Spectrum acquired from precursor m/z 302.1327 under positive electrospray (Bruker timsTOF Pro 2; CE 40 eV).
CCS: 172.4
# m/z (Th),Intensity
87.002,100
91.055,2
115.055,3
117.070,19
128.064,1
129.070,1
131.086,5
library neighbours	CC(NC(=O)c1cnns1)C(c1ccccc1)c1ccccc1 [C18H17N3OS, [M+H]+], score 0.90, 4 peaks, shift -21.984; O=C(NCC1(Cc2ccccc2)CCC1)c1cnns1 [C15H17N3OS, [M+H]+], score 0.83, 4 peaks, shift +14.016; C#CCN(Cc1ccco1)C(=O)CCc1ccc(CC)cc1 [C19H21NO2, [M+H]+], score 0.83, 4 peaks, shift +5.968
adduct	[M+H]+
formula	C16H19N3OS
fragments	131.086 C10H11+; 117.070 C9H9+; 87.002 C2H3N2S+
smiles	CC(C)C1CC(CNC(=O)c2cnns2)c2ccccc21
